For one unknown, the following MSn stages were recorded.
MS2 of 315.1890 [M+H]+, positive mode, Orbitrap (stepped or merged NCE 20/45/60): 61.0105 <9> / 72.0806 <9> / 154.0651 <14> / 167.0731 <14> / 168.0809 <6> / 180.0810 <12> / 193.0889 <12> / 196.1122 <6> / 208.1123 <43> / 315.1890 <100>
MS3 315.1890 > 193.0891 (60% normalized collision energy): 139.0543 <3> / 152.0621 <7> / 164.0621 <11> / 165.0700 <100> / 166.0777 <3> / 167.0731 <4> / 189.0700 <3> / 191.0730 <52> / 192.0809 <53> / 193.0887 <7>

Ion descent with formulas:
C19H27N2S+ -(C5H16NS)-> C14H11N+
1. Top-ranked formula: C19H26N2S
2. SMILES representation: CCCN1CC(CSC)CC2c3cccc4[nH]cc(c34)CC21
3. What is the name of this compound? pergolide
